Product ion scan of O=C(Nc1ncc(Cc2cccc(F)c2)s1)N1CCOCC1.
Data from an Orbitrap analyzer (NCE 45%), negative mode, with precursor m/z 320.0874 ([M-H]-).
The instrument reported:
41.9981; 36%
56.0500; 15%
86.0606; 23%
97.9939; 99%
154.0616; 100%
173.0514; 55%
180.0283; 15%
207.0389; 34%
